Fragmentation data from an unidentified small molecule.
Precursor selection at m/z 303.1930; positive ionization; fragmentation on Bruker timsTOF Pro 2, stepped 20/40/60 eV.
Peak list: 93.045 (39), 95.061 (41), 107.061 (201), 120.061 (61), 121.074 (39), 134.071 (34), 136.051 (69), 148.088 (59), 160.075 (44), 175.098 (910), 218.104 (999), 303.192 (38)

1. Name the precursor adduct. [M+H]+
2. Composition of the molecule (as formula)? C15H22N6O
3. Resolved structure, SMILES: Cn1ccnc1C(NC(=O)N1CCCCC1)c1nccn1C
